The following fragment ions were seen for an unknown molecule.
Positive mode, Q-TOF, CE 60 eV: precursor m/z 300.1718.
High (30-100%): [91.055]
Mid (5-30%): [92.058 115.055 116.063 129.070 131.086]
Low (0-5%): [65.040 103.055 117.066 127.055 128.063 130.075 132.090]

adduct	[M+H]+
neutral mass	299.1634
precursor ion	C17H22N3O2+
fragments	131.086 C10H11+, 129.070 C10H9+, 128.063 C10H8+, 116.063 C9H8+, 115.055 C9H7+, 91.055 C7H7+
diagnostic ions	91.055 = benzyl/tropylium
formula	C17H21N3O2
rdbe	9
groups	amide, benzene ring
smiles	Cc1noc(CCC(=O)N(C)C2CCc3ccccc3C2)n1
name	N-methyl-3-(3-methyl-1,2,4-oxadiazol-5-yl)-N-(1,2,3,4-tetrahydronaphthalen-2-yl)propanamide
